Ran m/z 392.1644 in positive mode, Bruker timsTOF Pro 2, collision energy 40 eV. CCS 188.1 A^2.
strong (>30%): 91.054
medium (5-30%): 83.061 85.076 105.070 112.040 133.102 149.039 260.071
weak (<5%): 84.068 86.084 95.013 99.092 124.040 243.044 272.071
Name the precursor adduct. [M+H]+. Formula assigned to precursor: C19H26N3O4S+. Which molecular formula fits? C19H25N3O4S. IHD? 9. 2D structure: CC(C)(CN1CCN(S(=O)(=O)c2ccc(C(N)=O)o2)CC1)c1ccccc1.
